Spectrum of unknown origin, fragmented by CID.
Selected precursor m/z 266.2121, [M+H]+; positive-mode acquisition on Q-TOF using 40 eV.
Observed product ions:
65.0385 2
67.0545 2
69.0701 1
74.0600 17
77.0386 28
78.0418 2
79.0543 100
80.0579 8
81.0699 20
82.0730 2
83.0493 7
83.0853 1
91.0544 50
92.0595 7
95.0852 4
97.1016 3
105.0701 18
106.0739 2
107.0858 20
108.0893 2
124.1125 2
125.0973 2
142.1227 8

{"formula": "C16H27NO2", "smiles": "O=C(CCC1CCCC1)NC1CCOC(C2CC2)C1"}
